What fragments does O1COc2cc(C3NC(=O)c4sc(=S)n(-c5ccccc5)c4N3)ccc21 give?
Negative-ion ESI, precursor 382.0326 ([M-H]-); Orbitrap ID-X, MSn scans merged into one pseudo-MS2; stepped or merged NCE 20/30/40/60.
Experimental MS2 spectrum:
|| mz || intensity || Ion ||
|| 41.9980 || 52 || CNO- ||
|| 118.0299 || 55 || C7H4NO- ||
|| 131.0376 || 42 || C8H5NO- ||
|| 146.0245 || 26 || C8H4NO2- ||
|| 175.0094 || 33 ||  ||
|| 204.0119 || 100 ||  ||
|| 306.0879 || 25 ||  ||
|| 382.0318 || 44 || C18H12N3O3S2- ||
